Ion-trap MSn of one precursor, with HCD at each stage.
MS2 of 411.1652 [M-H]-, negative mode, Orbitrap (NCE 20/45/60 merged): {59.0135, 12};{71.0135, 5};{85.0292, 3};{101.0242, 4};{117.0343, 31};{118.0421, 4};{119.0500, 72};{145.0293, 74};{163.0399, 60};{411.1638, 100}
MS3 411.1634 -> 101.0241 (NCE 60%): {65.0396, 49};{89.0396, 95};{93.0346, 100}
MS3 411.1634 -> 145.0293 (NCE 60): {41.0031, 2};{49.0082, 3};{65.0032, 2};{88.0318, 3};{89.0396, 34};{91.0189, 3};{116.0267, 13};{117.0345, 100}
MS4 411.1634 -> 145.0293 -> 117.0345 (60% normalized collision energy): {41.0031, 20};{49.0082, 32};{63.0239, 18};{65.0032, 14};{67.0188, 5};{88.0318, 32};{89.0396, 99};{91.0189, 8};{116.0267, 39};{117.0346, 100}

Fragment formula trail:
C20H27O9- -(C16H22O6)-> C4H5O3-
C20H27O9- -(C11H22O7)-> C9H5O2- -(CO)-> C8H5O-
1. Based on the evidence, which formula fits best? C20H28O9
2. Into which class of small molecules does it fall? Fatty Acyls / Fatty acyl glycosides
3. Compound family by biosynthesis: Shikimates and Phenylpropanoids / Phenylpropanoids (C6-C3) / Cinnamic acids and derivatives
4. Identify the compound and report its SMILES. CC(CC(C)OC1OC(CO)C(O)C(O)C1O)OC(=O)C=Cc1ccc(O)cc1
5. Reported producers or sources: Vaccinium myrtillus
